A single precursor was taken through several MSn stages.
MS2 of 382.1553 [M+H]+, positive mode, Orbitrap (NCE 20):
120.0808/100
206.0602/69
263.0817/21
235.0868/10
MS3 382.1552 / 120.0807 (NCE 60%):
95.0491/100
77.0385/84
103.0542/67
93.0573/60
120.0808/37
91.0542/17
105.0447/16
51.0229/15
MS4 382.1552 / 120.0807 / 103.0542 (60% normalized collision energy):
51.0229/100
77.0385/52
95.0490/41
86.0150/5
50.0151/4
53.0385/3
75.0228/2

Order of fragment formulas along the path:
C24H20N3O2+, minus C16H10N2O2 gives C8H10N+, minus H3N gives C8H7+
formula: C24H19N3O2
smiles: N#Cc1ccccc1-c1ccccc1C(=O)NCC(=O)N1CCc2ccccc21
